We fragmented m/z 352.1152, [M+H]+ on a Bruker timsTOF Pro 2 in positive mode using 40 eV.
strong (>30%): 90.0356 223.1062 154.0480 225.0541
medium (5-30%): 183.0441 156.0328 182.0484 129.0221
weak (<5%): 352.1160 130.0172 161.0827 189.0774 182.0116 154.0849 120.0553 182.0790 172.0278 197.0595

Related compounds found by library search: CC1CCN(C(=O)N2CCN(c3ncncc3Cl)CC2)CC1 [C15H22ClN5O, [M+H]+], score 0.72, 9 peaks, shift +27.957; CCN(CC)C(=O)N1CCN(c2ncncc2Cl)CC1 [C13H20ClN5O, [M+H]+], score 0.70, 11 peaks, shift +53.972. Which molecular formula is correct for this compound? C13H17ClF3N5O. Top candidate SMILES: CN(CCC(F)(F)F)C(=O)N1CCN(c2ncncc2Cl)CC1.
